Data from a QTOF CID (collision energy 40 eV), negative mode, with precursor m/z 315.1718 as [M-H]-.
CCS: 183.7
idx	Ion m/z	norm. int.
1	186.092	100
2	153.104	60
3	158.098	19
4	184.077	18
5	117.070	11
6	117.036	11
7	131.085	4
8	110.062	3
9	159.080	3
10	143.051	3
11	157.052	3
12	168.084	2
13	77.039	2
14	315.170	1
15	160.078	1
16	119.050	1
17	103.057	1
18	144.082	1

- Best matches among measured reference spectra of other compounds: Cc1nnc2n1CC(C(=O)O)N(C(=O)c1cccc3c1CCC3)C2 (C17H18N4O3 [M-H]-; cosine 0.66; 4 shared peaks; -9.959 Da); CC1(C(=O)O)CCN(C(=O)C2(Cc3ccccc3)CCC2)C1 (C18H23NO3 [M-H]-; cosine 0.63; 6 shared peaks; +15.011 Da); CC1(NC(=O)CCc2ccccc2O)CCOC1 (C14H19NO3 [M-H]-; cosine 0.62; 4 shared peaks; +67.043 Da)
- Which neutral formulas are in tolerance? C18H24N2O3 (+1.2 ppm), C15H25FN2O4 (-2.4 ppm), C15H28ClF3O (+3.2 ppm); 24 CHNOPSFCl formulas within 10 ppm
- Which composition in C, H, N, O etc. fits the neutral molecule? C18H24N2O3
- Precursor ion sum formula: C18H23N2O3-
- Which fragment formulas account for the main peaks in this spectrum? 186.092 C12H12NO-; 158.098 C11H12N-; 153.104 C8H13N2O-
- How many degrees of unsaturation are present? 8
- What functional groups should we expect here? carboxylic acid, urea, benzene ring, piperidine, pyrrolidine
- Best-matching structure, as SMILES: CC1CCN(C(=O)N2CCC(c3ccccc3C(=O)O)CC2)C1
